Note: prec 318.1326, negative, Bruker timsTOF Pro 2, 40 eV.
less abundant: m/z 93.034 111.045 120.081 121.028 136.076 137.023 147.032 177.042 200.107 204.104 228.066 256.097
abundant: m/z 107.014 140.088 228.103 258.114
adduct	[M-H]-
formula	C15H20F3NO3
fragments	258.114 C15H16NO3-; 140.088 C8H11FN-; 111.045 C6H7O2-; 107.014 C6H3O2-; 93.034 C6H5O-
groups	amide, alcohol, furan, trifluoromethyl
smiles	Cc1cc(CO)oc1C(=O)NC1CCCCC1CC(F)(F)F
name	5-(hydroxymethyl)-3-methyl-N-[(1S,2S)-2-(2,2,2-trifluoroethyl)cyclohexyl]furan-2-carboxamide
